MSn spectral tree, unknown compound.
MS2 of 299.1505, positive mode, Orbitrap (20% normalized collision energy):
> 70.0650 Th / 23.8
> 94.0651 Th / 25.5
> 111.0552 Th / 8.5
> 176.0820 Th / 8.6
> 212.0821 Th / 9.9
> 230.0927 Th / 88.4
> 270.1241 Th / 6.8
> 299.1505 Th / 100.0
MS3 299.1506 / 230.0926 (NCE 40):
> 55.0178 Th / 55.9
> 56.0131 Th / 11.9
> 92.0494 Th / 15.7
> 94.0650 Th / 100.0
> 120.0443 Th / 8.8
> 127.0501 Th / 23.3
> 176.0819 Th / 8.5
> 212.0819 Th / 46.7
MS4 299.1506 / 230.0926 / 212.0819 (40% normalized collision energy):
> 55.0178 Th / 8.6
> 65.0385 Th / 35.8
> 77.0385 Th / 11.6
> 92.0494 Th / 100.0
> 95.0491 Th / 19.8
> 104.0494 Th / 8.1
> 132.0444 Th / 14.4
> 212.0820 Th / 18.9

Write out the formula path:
C16H19N4O2+, minus C4H7N gives C12H12N3O2+, minus H2O gives C12H10N3O+
Q: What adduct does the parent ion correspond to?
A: [M+H]+
Q: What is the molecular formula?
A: C16H18N4O2
Q: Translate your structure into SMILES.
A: O=C(Cc1noc(C2CC23CCNC3)n1)Nc1ccccc1
